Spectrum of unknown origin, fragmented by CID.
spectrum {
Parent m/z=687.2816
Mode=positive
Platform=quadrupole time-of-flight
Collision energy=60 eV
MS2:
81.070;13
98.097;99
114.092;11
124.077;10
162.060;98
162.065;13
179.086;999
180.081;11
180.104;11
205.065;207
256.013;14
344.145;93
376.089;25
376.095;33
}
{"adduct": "[2M+H]+", "neutral_mass": "343.1366", "precursor_ion": "C30H45F2N6O6S2+", "formula": "C15H22FN3O3S", "rdbe": "6", "smiles": "c1ccc(CCNC(=O)N2CCC(CS(N)(=O)=O)CC2)c(F)c1"}
